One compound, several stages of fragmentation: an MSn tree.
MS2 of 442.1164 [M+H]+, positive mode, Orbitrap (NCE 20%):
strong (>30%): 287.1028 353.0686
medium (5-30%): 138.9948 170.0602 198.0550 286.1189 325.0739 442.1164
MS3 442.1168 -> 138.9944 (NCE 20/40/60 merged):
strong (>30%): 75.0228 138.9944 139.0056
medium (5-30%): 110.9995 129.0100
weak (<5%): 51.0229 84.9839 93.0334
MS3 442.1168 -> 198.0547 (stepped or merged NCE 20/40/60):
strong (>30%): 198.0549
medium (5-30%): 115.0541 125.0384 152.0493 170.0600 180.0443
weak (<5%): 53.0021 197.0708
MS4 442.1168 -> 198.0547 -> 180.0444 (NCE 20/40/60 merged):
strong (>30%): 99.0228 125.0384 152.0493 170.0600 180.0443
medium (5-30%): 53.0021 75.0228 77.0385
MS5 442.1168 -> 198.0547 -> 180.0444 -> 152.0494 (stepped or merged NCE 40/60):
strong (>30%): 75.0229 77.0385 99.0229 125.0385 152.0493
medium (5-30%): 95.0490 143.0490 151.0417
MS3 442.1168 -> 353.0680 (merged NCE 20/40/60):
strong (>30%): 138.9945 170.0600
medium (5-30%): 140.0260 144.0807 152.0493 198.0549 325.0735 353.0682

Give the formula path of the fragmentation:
C22H21ClN3O5+ -(C15H17N3O4)-> C7H4ClO+
C22H21ClN3O5+ -(C10H13ClN2O3)-> C12H8NO2+ -(H2O)-> C12H6NO+ -(CO)-> C11H6N+
C22H21ClN3O5+ -(C3H7NO2)-> C19H14ClN2O3+
FORMULA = C22H20ClN3O5
SMILES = CC(NC(=O)C(Cc1cc(=O)[nH]c2ccccc12)NC(=O)c1ccc(Cl)cc1)C(=O)O
